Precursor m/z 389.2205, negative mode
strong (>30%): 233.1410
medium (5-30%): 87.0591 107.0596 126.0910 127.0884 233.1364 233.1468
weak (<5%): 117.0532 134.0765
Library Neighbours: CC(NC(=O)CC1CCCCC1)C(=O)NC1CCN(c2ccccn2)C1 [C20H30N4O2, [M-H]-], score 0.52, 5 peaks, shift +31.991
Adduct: [M+HCOO]-
Formula: C19H28N4O2
Precursor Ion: C20H29N4O4-
Fragments: 233.1410 C12H17N4O-; 127.0884 C6H11N2O-
Groups: amide, pyridine, pyrrolidine
Smiles: CC(NC(=O)C1CCCCC1)C(=O)NC1CCN(c2ccccn2)C1
Name: 2-(cyclohexylformamido)-N-[1-(pyridin-2-yl)pyrrolidin-3-yl]propanamide
Instrument: Bruker timsTOF Pro 2
Collision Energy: 60 eV
Ccs: 199.8
